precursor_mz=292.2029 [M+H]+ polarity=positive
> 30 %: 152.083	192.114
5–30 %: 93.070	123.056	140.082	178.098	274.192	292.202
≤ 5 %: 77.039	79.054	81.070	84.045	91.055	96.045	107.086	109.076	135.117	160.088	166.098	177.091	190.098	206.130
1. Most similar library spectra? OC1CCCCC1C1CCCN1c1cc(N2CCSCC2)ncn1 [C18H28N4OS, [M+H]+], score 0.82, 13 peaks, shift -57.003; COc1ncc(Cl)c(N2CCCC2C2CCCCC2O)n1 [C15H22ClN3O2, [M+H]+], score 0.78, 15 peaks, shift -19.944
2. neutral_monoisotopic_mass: 291.1947
3. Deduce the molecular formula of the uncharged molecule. C16H25N3O2
4. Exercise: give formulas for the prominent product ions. 274.192 C16H24N3O+, 192.114 C10H14N3O+, 178.098 C9H12N3O+, 152.083 C7H10N3O+, 140.082 C6H10N3O+, 123.056 C6H7N2O+, 107.086 C8H11+, 93.070 C7H9+
5. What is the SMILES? COc1cc(C)nc(N2CCCC2C2CCCCC2O)n1
6. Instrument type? Bruker timsTOF Pro 2
7. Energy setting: 40 eV
